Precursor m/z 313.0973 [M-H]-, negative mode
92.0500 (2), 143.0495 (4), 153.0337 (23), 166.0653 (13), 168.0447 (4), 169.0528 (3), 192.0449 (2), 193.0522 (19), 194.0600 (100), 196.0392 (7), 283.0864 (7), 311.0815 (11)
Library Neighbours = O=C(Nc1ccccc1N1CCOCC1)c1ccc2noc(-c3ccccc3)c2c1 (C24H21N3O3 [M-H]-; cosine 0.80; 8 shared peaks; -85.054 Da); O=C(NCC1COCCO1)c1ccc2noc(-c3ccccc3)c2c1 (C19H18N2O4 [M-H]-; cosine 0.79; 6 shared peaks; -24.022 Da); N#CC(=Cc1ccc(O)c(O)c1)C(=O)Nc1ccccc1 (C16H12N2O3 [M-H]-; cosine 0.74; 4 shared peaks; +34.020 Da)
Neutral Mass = 314.1055
Formula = C20H14N2O2
Name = N,3-diphenyl-2,1-benzoxazole-5-carboxamide
Smiles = o1nc2ccc(C(=O)Nc3ccccc3)cc2c1-c1ccccc1
Instrument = Orbitrap ID-X
Collision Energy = 60% (normalized)
